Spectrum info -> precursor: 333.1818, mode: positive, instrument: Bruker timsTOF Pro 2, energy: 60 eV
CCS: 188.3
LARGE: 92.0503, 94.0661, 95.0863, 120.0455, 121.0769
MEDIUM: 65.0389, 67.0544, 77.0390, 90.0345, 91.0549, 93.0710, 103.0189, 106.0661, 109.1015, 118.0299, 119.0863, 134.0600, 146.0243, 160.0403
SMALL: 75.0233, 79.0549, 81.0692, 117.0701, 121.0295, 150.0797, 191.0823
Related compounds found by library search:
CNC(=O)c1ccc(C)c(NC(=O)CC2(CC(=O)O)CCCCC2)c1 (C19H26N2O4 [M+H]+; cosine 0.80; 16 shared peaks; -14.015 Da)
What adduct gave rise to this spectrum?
[M+H]+
Computed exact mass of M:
332.1736
Formula:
C18H24N2O4
Predicted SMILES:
CNC(=O)c1ccc(NC(=O)CC2(C(=O)O)CCCCCC2)cc1
